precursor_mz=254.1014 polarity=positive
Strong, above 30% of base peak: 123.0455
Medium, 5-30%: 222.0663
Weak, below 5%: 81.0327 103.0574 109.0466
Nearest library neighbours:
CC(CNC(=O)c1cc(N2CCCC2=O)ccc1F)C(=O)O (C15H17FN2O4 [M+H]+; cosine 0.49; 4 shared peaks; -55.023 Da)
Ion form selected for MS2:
[M+H]+
Candidate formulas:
C10H17F2NO2S (-2.7 ppm), C12H15NO5 (-3.6 ppm), C13H11N5O (-8.8 ppm); 13 CHNOPSFCl formulas within 10 ppm
What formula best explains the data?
C12H15NO5
Ion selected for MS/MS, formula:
C12H16NO5+
Which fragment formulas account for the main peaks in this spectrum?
123.0455 C7H7O2+
Assign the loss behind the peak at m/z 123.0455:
C5H9NO3
Which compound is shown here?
4-(2,5-dimethylfuran-3-carbonyl)morpholine-3-carboxylic acid
Compound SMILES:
Cc1cc(C(=O)N2CCOCC2C(=O)O)c(C)o1
Instrument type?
Bruker timsTOF Pro 2
Which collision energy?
stepped 20/40/60 eV
CCS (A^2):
153.6
